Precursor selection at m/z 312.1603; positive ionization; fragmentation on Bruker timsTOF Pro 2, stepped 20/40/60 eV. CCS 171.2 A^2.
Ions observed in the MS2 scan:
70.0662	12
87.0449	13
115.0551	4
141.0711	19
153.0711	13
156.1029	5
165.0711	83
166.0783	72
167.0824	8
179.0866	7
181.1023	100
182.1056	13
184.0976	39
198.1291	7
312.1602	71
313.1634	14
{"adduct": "[M+H]+", "neutral_mass": "311.1521", "precursor_ion": "C19H22NO3+", "fragments": "181.1023 C14H13+; 166.0783 C13H10+; 165.0711 C13H9+", "diagnostic_ions": "70.0662 = pyrrolinium (proline/pyrrolidine immonium)", "formula": "C19H21NO3", "rdbe": "10", "groups": "amide; benzene ring; pyrrolidine", "smiles": "O=C(C1COCCO1)N1CCCC1c1cccc2ccccc12"}
